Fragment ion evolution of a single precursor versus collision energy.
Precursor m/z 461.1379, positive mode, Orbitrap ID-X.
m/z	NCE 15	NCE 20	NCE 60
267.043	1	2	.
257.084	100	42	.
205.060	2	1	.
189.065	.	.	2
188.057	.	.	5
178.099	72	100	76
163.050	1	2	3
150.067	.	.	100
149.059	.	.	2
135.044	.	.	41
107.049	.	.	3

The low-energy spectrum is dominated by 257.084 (C12H17O4S+), the high-energy spectrum by 150.067 (C9H10O2+).
Q: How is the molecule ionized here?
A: [M+H]+
Q: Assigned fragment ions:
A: 257.084 C12H17O4S+, 178.099 C11H14O2+, 150.067 C9H10O2+, 135.044 C8H7O2+
Q: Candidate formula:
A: C22H24N2O7S
Q: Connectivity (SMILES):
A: CCOc1cc(C(CS(C)(=O)=O)N2C(=O)c3cccc(NC(C)=O)c3C2=O)ccc1OC
Q: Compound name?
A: Apremilast
